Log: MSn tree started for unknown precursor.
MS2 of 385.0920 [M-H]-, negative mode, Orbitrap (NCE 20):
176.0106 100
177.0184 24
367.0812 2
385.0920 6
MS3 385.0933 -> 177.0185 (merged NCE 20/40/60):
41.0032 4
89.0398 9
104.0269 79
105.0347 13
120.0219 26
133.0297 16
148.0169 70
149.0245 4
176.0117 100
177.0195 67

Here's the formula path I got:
C20H17O8- -(C11H12O4)-> C9H5O4-
Formula	C20H18O8
Smiles	COc1cc(C2Oc3cc4oc(=O)ccc4cc3OC2CO)cc(OC)c1O
Name	Moluccanin
Reported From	Aleurites moluccanus
